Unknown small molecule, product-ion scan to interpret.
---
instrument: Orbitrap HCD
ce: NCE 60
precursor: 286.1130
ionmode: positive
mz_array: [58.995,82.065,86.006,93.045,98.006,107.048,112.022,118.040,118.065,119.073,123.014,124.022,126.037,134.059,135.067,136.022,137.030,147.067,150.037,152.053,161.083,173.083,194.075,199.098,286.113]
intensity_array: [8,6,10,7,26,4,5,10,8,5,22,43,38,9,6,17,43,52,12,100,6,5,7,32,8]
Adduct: [M+H]+
Formula: C14H15N5S
Groups: aniline nitrogen, piperidine, thiazole, pyrimidine
Smiles: c1csc(C2CCN(c3ncnc4[nH]ccc34)CC2)n1
